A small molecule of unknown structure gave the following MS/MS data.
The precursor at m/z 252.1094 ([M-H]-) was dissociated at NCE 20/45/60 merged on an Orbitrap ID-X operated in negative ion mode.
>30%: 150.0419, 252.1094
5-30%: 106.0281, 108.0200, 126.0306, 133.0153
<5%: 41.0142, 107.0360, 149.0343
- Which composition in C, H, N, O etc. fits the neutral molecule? C10H15N5O3
- Top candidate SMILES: Nc1nc(=O)c2ncn(CC(CO)CCO)c2[nH]1
- Give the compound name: Omaciclovir
